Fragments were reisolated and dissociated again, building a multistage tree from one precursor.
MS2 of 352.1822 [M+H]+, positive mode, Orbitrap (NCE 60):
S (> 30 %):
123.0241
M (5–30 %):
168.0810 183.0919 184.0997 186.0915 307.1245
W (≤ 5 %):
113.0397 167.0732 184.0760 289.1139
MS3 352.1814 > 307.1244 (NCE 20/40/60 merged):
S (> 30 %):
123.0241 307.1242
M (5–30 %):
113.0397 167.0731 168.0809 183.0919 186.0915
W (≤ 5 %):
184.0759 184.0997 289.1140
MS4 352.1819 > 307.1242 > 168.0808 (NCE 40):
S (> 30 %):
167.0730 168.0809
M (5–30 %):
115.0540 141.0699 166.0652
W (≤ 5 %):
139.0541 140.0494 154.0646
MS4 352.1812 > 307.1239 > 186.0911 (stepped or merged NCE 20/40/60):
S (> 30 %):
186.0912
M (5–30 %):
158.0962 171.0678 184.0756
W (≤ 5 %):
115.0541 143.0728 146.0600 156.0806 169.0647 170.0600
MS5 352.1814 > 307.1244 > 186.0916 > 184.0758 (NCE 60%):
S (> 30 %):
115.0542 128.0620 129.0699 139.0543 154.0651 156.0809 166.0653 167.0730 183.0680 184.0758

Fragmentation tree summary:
C21H23FN3O+ -(C2H7N)-> C19H16FN2O+ -(C7H6FNO)-> C12H10N+
Molecular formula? C21H22FN3O. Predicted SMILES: CN(C)C1CCc2[nH]c3ccc(NC(=O)c4ccc(F)cc4)cc3c2C1.
